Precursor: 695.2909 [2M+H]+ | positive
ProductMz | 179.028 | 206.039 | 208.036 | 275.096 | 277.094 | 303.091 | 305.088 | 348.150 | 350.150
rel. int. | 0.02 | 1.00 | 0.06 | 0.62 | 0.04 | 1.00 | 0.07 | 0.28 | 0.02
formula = C16H21N5O2S
smiles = CCc1csc(-n2cc(C(=O)N3CCCC3C(=O)N(C)C)cn2)n1
instrument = Bruker timsTOF Pro 2
collision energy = 20/40/60 eV combined
ccs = 253.4
